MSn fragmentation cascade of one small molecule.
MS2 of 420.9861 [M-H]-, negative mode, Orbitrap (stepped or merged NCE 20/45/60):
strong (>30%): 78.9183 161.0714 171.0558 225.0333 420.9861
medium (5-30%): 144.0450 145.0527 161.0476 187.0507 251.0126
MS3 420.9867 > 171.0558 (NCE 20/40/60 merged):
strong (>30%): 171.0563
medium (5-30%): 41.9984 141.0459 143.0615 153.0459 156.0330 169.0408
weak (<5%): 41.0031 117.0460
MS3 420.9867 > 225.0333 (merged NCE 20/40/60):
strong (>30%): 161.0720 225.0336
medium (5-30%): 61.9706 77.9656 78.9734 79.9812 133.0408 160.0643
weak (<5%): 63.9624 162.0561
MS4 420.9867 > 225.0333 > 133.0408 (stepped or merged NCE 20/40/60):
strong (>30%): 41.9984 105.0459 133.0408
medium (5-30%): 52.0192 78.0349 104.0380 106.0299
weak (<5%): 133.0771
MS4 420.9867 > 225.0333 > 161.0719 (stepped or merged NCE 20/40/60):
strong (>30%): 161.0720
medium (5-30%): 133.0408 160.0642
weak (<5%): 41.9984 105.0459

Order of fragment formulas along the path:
C17H14BrN2O4S- -(C8H5BrO)-> C9H9N2O3S-
Q: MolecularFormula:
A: C17H15BrN2O4S
Q: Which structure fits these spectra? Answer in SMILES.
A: O=C1CCc2cc(S(=O)(=O)NC(=O)Cc3ccc(Br)cc3)ccc2N1
